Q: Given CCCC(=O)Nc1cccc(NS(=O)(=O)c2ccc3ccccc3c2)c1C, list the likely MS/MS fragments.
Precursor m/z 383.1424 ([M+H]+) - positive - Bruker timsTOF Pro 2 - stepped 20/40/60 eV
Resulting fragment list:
383.143/1.000(C21H23N2O3S+) 313.101/0.119(C17H17N2O2S+) 192.126/0.093(C11H16N2O+) 191.118/0.213(C11H15N2O+) 127.055/0.032(C10H7+) 122.084/0.350(C7H10N2+) 121.077/0.839(C7H9N2+) 94.066/0.130
CCS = 198.5
